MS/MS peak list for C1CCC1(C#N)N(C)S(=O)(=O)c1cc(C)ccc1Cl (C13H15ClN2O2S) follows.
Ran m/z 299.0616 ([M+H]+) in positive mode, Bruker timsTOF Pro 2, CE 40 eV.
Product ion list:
- Dominant: 125.0157 [C7H6Cl+]
- Intermediate: 84.0806 [C5H10N+] 89.0386 [C7H5+] 99.0002 153.0214
- Minor: 90.0473 [C7H6+] 188.9767 [C7H6ClO2S+]
CCS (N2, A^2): 172.2
